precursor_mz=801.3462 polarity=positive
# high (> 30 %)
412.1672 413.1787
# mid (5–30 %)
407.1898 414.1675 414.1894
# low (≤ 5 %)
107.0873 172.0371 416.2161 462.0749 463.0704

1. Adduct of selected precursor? [2M+Na]+
2. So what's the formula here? C20H27N3O3S
3. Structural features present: sulfonamide, benzene ring, piperidine, pyrazole
4. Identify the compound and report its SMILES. c1cc(C)ccc1C1CCCCN1S(=O)(=O)c1cnn(C2CCOCC2)c1
5. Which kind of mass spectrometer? Bruker timsTOF Pro 2
6. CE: 60 eV
7. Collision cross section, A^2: 278.5
